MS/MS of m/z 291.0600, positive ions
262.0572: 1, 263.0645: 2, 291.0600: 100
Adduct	[M+H]+
Candidate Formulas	C14H11FN2O2S (+0.7 ppm), C14H8F6 (-1.0 ppm), C7H19N2O4PS2 (+1.2 ppm), C22H7F (-1.6 ppm), C13H13ClF2O3 (+2.1 ppm); 26 CHNOPSFCl formulas within 5 ppm
Formula	C14H11FN2O2S
Groups	methoxy; aniline nitrogen; benzene ring; furan; thiazole; aryl fluoride
Smiles	COc1ccc(Nc2nc(-c3ccoc3)cs2)cc1F
Instrument	Orbitrap ID-X
Collision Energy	NCE 20
